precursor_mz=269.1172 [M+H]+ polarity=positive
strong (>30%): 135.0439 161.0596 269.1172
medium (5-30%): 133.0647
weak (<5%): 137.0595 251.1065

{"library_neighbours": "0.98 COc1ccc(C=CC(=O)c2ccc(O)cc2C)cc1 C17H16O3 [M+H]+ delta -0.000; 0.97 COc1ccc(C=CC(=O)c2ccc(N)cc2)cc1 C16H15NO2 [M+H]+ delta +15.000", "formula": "C17H16O3", "class": "Linear 1,3-diarylpropanoids / Chalcones and dihydrochalcones", "smiles": "COc1ccc(C=CC(=O)c2ccc(OC)cc2)cc1", "name": "4,4'-Dimethoxychalcone", "instrument": "Orbitrap ID-X", "collision_energy": "30% (normalized)"}
